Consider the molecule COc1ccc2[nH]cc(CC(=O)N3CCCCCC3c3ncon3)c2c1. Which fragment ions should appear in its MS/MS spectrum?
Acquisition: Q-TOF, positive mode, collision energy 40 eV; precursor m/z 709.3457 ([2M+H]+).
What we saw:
msms = [(355.177,100.0),(312.171,2.1),(285.160,10.0),(168.114,59.3),(160.077,13.6),(98.097,6.5)]
CCS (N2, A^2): 250.1
